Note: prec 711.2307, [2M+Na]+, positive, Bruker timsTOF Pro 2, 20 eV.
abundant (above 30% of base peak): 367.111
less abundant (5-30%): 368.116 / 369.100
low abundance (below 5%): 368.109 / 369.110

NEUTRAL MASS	344.1206
FORMULA	C15H21FN2O4S
RDBE	6
